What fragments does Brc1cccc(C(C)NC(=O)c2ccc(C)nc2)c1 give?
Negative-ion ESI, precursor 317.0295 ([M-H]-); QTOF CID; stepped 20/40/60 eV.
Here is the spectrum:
[
78.919  100 Br-
92.051  8 C6H6N-
302.004  2 C14H11BrN2O-
317.029  91 C15H14BrN2O-
]
Collision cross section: 171.0
